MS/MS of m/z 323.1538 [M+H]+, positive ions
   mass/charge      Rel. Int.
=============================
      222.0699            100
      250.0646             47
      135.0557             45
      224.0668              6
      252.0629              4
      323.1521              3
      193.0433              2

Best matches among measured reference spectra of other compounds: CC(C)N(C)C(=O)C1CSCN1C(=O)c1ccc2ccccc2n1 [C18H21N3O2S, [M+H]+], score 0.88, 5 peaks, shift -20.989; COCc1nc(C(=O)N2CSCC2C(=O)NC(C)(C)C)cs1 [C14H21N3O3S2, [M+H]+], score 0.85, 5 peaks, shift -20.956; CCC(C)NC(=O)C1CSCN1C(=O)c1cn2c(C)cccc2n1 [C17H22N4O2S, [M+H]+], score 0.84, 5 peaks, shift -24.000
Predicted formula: C15H22N4O2S
Which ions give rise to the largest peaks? 250.0646 C11H12N3O2S+, 222.0699 C10H12N3OS+, 135.0557 C7H7N2O+
Determine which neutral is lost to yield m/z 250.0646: C4H11N
Best-matching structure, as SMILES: CC(C)(C)NC(=O)C1CSCN1C(=O)c1cc(C2CC2)[nH]n1
Molecule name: N-tert-butyl-3-(5-cyclopropyl-1H-pyrazole-3-carbonyl)-1,3-thiazolidine-4-carboxamide
Instrument: Bruker timsTOF Pro 2
Collision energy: 20 eV
Collision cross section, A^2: 180.1
